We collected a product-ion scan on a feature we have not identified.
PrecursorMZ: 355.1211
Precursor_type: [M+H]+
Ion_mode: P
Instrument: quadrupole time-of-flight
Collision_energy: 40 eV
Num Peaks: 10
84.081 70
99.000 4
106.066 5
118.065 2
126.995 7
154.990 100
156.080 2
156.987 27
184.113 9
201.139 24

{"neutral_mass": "354.1135", "precursor_ion": "C20H20ClN2O2+", "fragments": "201.139 C13H17N2+, 184.113 C13H14N+, 154.990 C7H4ClO2+, 126.995 C6H4ClO+, 84.081 C5H10N+", "diagnostic_ions": "84.081 = tetrahydropyridinium (piperidine type)", "formula": "C20H19ClN2O2", "rdbe": "12", "groups": "amide, phenol, benzene ring, indole, piperidine, aryl chloride", "smiles": "[nH]1cc(C2CCN(C(=O)c3cc(Cl)ccc3O)CC2)c2ccccc12", "name": "4-chloro-2-[4-(1H-indol-3-yl)piperidine-1-carbonyl]phenol"}
